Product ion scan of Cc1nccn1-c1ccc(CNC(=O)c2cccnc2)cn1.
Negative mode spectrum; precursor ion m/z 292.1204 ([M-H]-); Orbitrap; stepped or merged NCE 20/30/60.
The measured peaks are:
41.9981 2 CNO-
81.0452 32 C4H5N2-
158.0718 13 C9H8N3-
213.0780 16 C11H9N4O-
292.1203 100 C16H14N5O-
